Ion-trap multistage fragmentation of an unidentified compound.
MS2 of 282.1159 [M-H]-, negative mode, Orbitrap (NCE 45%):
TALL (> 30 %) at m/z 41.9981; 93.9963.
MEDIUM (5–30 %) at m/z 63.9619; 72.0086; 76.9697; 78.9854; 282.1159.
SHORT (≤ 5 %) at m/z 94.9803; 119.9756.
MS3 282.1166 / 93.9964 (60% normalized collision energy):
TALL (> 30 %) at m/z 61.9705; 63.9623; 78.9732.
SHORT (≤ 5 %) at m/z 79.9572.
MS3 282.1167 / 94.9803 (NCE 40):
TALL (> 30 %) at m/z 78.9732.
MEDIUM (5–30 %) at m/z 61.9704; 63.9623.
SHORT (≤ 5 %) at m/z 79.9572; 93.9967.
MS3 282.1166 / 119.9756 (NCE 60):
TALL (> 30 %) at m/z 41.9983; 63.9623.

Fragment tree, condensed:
C14H20NO3S-, minus C13H16O gives CH4NO2S-
C14H20NO3S-, minus C12H18 gives C2H2NO3S-
Molecular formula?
C14H21NO3S
Compound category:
Prenol lipids / Monoterpenoids
Which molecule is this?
reparixin
What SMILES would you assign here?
CC(C)Cc1ccc(C(C)C(=O)NS(C)(=O)=O)cc1
